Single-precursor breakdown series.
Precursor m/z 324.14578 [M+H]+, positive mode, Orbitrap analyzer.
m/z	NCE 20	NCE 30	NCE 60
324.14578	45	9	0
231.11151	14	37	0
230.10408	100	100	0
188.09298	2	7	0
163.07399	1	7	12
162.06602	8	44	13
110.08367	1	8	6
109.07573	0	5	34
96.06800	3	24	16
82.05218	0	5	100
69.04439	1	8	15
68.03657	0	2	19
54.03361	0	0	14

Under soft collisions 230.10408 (C11H12N5O+) leads; under hard collisions 82.05218 (C4H6N2+) leads.
1. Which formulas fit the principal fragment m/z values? 231.11151 C13H15N2O2+, 230.10408 C11H12N5O+, 163.07399 C8H9N3O+, 162.06602 C8H8N3O+, 109.07573 C6H9N2+, 96.06800 C5H8N2+, 82.05218 C4H6N2+, 69.04439 C3H5N2+
2. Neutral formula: C17H17N5O2
3. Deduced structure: N#Cc1nc(COc2ccccc2)oc1NCCCn1ccnc1
